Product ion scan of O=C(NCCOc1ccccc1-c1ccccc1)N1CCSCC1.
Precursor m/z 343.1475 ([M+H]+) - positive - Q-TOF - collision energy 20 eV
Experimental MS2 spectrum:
INTENSE (> 30 %): 173.0748 [C7H13N2OS+]; 104.0532 [C4H10NS+]. MODERATE (5–30 %): 343.1480 [C19H23N2O2S+]; 130.0325 [C5H8NOS+]. FAINT (≤ 5 %): 240.1022 [C15H14NO2+].
